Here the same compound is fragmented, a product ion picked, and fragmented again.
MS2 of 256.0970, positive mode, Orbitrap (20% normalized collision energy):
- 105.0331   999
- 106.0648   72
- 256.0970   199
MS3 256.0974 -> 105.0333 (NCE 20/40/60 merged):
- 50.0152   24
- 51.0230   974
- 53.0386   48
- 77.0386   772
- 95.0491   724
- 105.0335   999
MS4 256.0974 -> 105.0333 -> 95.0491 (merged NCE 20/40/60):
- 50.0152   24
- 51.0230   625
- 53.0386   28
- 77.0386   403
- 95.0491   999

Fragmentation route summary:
C15H14NO3+ -(C8H9NO2)-> C7H5O+
Question: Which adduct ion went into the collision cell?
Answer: [M+H]+
Question: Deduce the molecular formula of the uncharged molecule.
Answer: C15H13NO3
Question: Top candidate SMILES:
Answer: O=C(c1ccccc1)c1ccc2n1CCC2C(=O)O
Question: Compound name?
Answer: Ketorolac
